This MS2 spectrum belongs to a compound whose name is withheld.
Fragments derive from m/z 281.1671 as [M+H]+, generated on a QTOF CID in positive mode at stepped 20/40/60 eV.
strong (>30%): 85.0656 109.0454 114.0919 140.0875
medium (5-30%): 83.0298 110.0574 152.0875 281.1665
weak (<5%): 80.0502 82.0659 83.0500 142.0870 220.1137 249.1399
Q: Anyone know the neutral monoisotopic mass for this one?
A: 280.1587
Q: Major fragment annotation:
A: 152.0875 C9H11FN+; 140.0875 C8H11FN+; 114.0919 C6H12NO+; 109.0454 C7H6F+; 85.0656 C5H9O+
Q: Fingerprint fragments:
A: 109.0454 = fluorobenzyl
Q: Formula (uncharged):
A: C15H21FN2O2
Q: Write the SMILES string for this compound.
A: COC1(C(=O)N(C)Cc2ccccc2F)CCNCC1
